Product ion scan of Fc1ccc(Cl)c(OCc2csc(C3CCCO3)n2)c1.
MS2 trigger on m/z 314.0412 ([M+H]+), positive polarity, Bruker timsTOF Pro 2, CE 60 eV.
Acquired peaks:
70.9954  11, 71.0493  45 [C4H7O+], 78.0336  5, 98.0059  3 [C4H4NS+], 99.0138  8 [C4H5NS+], 106.0660  2, 111.0140  3 [C5H5NS+], 112.0220  4 [C5H6NS+], 113.0292  6 [C5H7NS+], 117.0577  4, 118.0641  3, 125.0291  2 [C6H7NS+], 138.0376  6 [C7H8NS+], 139.0449  3 [C7H9NS+], 150.0374  100 [C8H8NS+], 169.0560  2 [C8H11NOS+]
CCS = 164.6
